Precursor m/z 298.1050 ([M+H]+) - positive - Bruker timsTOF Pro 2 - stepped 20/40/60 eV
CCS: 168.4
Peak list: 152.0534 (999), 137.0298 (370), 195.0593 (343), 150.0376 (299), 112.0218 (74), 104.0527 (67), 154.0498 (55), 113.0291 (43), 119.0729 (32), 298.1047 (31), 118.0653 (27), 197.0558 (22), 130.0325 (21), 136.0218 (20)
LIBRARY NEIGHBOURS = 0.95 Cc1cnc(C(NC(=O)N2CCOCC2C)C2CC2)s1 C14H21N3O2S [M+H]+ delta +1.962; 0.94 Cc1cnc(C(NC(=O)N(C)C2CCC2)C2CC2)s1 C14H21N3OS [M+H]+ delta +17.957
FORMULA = C13H19N3OS2
SMILES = O=C(NC(c1nc(C)cs1)C1CC1)N1CCSCC1
